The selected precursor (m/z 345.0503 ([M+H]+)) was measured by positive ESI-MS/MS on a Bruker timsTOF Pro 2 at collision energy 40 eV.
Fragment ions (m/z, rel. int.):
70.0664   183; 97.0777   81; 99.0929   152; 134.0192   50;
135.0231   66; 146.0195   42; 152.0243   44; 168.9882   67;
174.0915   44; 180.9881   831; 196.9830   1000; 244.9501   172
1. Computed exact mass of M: 344.0420
2. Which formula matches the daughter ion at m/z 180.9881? C9H6ClS+
3. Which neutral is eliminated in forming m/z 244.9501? C5H12N2
4. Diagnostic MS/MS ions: 70.0664 = pyrrolinium (proline/pyrrolidine immonium)
5. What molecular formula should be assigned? C14H17ClN2O2S2
6. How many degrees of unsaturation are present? 7
7. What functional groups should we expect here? secondary amine; sulfonamide; benzene ring; pyrrolidine; thiophene; aryl chloride
8. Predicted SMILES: c1(S(=O)(=O)N(C)C2CCNC2)c(C)sc2ccc(Cl)cc12
